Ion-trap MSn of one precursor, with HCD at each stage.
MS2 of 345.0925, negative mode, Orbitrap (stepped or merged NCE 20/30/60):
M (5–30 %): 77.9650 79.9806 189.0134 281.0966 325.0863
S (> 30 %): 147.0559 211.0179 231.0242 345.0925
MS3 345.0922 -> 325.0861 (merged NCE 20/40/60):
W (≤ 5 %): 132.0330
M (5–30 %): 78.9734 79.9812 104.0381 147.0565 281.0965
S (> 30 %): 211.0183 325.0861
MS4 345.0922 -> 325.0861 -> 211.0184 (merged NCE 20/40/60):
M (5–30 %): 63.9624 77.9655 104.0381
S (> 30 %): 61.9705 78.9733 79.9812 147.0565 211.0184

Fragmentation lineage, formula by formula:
C14H18FN2O5S- -(FH)-> C14H17N2O5S- -(C6H10O2)-> C8H7N2O3S-
adduct: [M-H]-
formula: C14H19FN2O5S
smiles: CC(=O)Nc1cc(S(=O)(=O)NC(C)(C)CCC(=O)O)ccc1F
